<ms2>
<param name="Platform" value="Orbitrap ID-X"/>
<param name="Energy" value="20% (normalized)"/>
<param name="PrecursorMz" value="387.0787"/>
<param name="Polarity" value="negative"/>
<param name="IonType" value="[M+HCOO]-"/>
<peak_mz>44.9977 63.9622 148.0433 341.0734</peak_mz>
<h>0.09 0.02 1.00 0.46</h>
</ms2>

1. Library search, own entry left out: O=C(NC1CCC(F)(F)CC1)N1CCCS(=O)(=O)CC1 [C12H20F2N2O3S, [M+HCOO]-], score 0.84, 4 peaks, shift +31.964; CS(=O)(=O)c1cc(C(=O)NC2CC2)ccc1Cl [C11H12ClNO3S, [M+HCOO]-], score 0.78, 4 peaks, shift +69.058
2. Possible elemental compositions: C15H19ClN2O3S (0.0 ppm), C13H15FN4O4S (+2.0 ppm), C15H17Cl2FN4 (-2.7 ppm), C11H20FN2O5PS (-2.8 ppm), C9H20ClN6O2PS (+3.0 ppm); 51 CHNOPSFCl formulas within 5 ppm
3. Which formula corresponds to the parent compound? C15H19ClN2O3S
4. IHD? 7
5. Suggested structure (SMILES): O=C(NC1CCc2c(Cl)cccc21)N1CCCS(=O)(=O)CC1
